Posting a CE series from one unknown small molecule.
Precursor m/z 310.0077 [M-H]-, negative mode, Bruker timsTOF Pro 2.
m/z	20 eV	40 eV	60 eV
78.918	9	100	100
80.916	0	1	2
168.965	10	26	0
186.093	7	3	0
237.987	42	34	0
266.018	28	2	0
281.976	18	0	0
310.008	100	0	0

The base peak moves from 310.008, C13H13BrNO3-, at the lowest energy to 78.918, Br-, at the highest.
fragments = 281.976 C11H9BrNO3-; 266.018 C12H13BrNO-; 237.987 C10H9BrNO-; 168.965 C7H6Br-; 78.918 Br-
formula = C13H14BrNO3
smiles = O=C(NC1(C(=O)O)CCC1)c1ccc(Br)cc1C
